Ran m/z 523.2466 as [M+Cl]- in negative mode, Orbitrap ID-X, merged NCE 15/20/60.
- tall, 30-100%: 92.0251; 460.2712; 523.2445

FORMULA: C28H40O7
